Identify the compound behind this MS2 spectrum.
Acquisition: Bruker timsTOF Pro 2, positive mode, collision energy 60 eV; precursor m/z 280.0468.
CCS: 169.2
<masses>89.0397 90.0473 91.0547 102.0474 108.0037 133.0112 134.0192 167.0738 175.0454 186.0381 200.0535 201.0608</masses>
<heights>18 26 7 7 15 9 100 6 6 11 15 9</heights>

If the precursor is [M+H]+, then M = 280.0468 - 1.0073 = 279.0395 Da.
Of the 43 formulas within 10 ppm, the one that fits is C13H13NO2S2 (+2.7 ppm, RDBE 8).
Sub-formulas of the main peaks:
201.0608 C12H11NS+, loss of CH3O2S
200.0535 C12H10NS+, loss of CH4O2S
186.0381 C11H8NS+, loss of C2H6O2S
175.0454 C10H9NS+, loss of C3H5O2S
108.0037 C6H4S+, loss of C7H10NO2S
Candidate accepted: CS(=O)(=O)c1ccc(-c2csc(C3CC3)n2)cc1, C13H13NO2S2.
